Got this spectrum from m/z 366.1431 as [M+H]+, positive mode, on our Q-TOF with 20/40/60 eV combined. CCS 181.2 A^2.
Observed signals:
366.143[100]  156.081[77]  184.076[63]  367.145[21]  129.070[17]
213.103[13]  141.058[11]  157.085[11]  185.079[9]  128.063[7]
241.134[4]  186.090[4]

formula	C18H18F3N3O2
groups	amide, benzene ring, pyridine, trifluoromethyl
name	N-{[1-(2,7-dimethylquinoline-3-carbonyl)azetidin-3-yl]methyl}-2,2,2-trifluoroacetamide
smiles	Cc1ccc2cc(C(=O)N3CC(CNC(=O)C(F)(F)F)C3)c(C)nc2c1
